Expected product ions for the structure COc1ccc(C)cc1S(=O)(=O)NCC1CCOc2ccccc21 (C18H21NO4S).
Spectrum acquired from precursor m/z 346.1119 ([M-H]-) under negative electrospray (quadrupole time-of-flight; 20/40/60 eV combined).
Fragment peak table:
346.1123(100) <C18H20NO4S->
200.0389(70) <C8H10NO3S->
133.0653(16) <C9H9O->
121.0528(12)
185.0282(4) <C8H9O3S->
145.0651(4) <C10H9O->
Collision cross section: 183.3
